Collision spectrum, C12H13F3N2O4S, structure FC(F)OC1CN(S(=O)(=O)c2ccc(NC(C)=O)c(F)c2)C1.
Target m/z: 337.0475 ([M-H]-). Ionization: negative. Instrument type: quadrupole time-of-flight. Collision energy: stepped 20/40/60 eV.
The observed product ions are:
317.0422 100
131.0374 37
337.0485 26
147.0325 26
195.0001 22
91.0192 13
223.0185 11
185.0721 7
159.0561 5
269.0412 4
151.0433 3
